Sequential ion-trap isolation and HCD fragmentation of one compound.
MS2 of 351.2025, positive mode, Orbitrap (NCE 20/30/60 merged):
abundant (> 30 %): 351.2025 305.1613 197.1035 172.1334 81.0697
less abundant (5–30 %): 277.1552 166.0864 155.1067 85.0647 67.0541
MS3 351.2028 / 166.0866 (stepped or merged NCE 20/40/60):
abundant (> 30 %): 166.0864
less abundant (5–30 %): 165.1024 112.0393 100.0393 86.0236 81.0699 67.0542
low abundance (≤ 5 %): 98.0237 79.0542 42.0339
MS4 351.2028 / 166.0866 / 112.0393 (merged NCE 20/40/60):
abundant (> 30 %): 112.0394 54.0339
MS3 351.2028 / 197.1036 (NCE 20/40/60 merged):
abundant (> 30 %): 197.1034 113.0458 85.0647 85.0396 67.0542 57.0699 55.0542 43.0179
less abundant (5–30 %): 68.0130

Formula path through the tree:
C17H27N4O4+, minus C8H15N3O2 gives C9H12NO2+, minus C4H6 gives C5H6NO2+
C17H27N4O4+, minus C9H14O2 gives C8H13N4O2+
- Ion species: [M+H]+
- Which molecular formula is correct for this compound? C17H26N4O4
- SMILES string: CCOC(=O)C1CCC(NC(=O)c2cn(C3CCOCC3)nn2)CC1
